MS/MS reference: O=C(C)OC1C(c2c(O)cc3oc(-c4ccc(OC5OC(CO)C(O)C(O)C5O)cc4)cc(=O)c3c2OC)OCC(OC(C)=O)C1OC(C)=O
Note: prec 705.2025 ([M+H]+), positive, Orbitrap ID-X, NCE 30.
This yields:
97.0283 | 0.226 = C5H5O2+
139.0390 | 0.204 = C7H7O3+
157.0495 | 0.065 = C7H9O4+
297.0763 | 0.132 = C17H13O5+
351.0866 | 0.053 = C20H15O6+
363.0864 | 1.000 = C21H15O6+
381.0974 | 0.318 = C21H17O7+
393.0974 | 0.059 = C22H17O7+
423.1079 | 0.070 = C23H19O8+
441.1183 | 0.057 = C23H21O9+
525.1390 | 0.087 = C27H25O11+
543.1496 | 0.049 = C27H27O12+
